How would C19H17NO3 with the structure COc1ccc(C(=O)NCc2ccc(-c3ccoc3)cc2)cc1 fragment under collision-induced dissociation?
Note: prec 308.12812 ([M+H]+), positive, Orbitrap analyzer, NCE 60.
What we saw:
157.06467 999 C11H9O+
128.06184 113 C10H8+
135.04390 84 C8H7O2+
129.06970 39 C10H9+
145.06463 20 C10H9O+
